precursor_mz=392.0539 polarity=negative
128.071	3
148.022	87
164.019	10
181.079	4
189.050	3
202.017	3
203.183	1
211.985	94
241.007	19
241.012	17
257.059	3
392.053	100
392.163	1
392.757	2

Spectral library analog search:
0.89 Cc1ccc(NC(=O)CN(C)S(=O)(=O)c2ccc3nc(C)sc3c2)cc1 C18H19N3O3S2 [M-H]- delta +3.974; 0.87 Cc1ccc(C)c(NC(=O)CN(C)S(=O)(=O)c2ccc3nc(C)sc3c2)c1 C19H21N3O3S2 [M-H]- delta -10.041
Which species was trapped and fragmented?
[M-H]-
Based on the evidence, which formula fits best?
C17H16FN3O3S2
Elucidated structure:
Cc1nc2ccc(S(=O)(=O)N(C)CC(=O)Nc3ccc(F)cc3)cc2s1
Which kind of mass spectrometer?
Bruker timsTOF Pro 2
Collision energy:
stepped 20/40/60 eV
CCS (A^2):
193.7
